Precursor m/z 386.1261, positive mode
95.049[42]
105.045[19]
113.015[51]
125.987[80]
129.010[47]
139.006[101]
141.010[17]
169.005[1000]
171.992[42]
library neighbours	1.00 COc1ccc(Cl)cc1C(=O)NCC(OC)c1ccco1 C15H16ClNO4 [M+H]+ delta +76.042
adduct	[M+H]+
formula	C20H20ClN3O3
smiles	COc1ccc(Cl)cc1C(=O)N(Cc1nc(-c2ccccc2)no1)C(C)C
instrument	Orbitrap ID-X
collision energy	NCE 60%
